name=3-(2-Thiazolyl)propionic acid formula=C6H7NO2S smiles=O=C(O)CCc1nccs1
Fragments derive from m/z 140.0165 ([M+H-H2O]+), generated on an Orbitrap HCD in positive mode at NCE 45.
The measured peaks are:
m/z: 44.9792, 54.0336, 55.0176, 57.9870, 58.9947, 98.0055, 112.0212, 116.0162, 140.0161
height: 3, 11, 4, 3, 92, 56, 100, 8, 10
ion: -, -, C3H3O+, -, -, C4H4NS+, C5H6NS+, -, C6H6NOS+
